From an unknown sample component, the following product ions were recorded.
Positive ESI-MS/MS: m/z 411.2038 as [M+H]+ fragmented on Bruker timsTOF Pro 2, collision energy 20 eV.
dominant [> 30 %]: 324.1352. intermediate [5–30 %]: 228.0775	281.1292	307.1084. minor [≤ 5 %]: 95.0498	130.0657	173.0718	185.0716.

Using [M+H]+, the arithmetic 411.2038 - 1.0073 gives 410.1965 Da for M.
Accurate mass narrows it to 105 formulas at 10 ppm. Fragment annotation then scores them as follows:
C19H27FN4O5 -0.1 ppm, 100%
C15H26N10O2S +1.1 ppm, 100%
C13H28FN8O4P +2.5 ppm, 100%
C22H26N4O4 +2.7 ppm, 100%
C20H23FN8O -3.3 ppm, 100%
Tie-break: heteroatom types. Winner C22H26N4O4 (+2.7 ppm, RDBE 12); runner-up C19H27FN4O5 needs more element kinds.
MS2 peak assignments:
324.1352 C18H18N3O3+, loss of morpholine (C4H9NO)
307.1084 C18H15N2O3+, loss of C4H12N2O
281.1292 C17H17N2O2+, loss of C5H10N2O2
228.0775 C12H10N3O2+, loss of C10H17NO2
95.0498 C6H7O+, loss of C16H20N4O3
Answer: 1-({[2-(5-methylfuran-2-yl)-2-(morpholin-4-yl)ethyl]carbamoyl}methyl)-1H-indole-3-carboxamide; C22H26N4O4; o1c(C)ccc1C(CNC(=O)Cn1cc(C(N)=O)c2ccccc21)N1CCOCC1
